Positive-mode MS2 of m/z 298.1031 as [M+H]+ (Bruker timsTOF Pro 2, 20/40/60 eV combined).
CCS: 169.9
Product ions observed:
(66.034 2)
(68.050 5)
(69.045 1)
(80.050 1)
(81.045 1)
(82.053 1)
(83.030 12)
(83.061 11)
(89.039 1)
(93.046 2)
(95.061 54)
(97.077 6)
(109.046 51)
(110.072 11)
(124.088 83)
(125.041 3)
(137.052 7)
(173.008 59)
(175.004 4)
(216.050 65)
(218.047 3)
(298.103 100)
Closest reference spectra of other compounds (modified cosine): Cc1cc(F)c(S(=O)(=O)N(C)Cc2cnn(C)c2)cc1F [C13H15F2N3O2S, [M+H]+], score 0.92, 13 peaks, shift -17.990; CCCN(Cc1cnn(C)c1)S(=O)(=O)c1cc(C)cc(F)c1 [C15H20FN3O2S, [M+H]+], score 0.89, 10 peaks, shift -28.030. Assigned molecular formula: C13H16FN3O2S. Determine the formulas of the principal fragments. 216.050 C9H11FNO2S+; 173.008 C7H6FO2S+; 109.046 C7H6F+; 97.077 C5H9N2+; 83.061 C4H7N2+. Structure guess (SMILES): Cc1ccc(F)c(S(=O)(=O)N(C)Cc2cnn(C)c2)c1.
